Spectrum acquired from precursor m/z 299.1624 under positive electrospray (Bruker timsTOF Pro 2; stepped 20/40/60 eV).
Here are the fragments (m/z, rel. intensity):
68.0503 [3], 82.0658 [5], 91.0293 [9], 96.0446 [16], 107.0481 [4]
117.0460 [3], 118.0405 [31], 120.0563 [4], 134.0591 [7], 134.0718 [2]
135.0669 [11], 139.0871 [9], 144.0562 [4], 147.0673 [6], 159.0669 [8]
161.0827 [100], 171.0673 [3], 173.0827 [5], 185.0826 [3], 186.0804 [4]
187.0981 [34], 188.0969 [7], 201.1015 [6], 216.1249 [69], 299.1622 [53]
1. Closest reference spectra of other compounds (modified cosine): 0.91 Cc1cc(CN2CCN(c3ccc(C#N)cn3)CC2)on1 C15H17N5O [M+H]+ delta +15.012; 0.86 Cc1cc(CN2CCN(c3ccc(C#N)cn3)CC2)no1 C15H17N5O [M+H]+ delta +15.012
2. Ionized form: [M+H]+
3. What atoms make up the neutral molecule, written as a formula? C15H18N6O
4. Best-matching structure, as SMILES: Cc1cc(CN2CCN(c3ccc(C#N)c(N)n3)CC2)on1
5. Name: 2-amino-6-{4-[(3-methyl-1,2-oxazol-5-yl)methyl]piperazin-1-yl}pyridine-3-carbonitrile
